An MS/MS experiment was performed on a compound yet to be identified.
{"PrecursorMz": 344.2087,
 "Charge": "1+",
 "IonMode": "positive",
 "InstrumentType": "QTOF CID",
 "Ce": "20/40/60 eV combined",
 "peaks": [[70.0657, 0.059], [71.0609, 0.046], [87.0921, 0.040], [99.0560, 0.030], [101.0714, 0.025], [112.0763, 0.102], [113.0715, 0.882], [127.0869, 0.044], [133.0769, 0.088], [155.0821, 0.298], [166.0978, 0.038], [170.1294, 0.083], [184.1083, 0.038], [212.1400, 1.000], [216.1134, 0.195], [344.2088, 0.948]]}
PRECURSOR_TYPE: [M+H]+. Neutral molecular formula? C18H25N5O2. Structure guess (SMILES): CC(=O)N1CCN(C(=O)NCCCn2c(C)nc3ccccc32)CC1.
